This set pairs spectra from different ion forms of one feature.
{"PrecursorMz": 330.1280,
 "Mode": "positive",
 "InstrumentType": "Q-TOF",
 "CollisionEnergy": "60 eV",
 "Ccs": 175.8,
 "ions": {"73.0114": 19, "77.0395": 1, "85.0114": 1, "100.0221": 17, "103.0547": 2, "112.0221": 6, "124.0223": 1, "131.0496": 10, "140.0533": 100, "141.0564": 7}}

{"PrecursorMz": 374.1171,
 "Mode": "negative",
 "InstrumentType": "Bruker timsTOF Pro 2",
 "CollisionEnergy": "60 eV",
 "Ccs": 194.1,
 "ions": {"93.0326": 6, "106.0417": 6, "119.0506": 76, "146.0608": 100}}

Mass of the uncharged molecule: 329.1207 from 330.1280 as [M+H]+, 329.1189 from 374.1171 as [M+HCOO]-.
{"formula": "C17H19N3O2S", "fragments": "from the [M+HCOO]- precursor, 146.0608 C9H8NO-, 119.0506 C8H7O-", "smiles": "Cc1cnc(C(C)(C)NC(=O)NCc2cc3ccccc3o2)s1"}
